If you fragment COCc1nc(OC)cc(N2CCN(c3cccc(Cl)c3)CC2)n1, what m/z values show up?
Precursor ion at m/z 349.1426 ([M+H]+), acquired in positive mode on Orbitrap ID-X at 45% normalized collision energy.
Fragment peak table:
56.0492 = 218
86.0596 = 430
143.0725 = 120
151.0735 = 584
164.0815 = 170
178.0416 = 572
196.1077 = 1000
222.1236 = 172
